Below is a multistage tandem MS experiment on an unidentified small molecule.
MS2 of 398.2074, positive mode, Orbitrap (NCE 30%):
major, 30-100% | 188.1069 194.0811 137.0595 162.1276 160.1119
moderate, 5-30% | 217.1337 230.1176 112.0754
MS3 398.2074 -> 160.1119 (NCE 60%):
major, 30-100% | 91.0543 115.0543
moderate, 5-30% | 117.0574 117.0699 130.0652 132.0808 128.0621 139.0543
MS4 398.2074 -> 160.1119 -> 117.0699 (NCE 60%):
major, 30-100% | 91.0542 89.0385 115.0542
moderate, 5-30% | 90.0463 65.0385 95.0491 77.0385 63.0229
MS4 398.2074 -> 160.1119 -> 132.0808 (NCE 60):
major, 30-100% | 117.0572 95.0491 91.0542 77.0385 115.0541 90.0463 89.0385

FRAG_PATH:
C22H28N3O4+ -(C11H14N2O4)-> C11H14N+ -(C2H5N)-> C9H9+
C22H28N3O4+ -(C11H14N2O4)-> C11H14N+ -(C2H4)-> C9H10N+
adduct: [M+H]+
formula: C22H27N3O4
name: 2-benzyl-N-{[4-(carbamoylmethoxy)-3-methoxyphenyl]methyl}pyrrolidine-1-carboxamide
smiles: COc1cc(CNC(=O)N2CCCC2Cc2ccccc2)ccc1OCC(N)=O
